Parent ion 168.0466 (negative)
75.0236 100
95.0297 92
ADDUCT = [M-H]-
CANDIDATE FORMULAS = C8H8FNO2 (-0.2 ppm), C3H9ClFN5 (+4.9 ppm)
FORMULA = C8H8FNO2
SMILES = O=C(O)CNc1cccc(F)c1
INSTRUMENT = Orbitrap ID-X
COLLISION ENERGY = 60% (normalized)
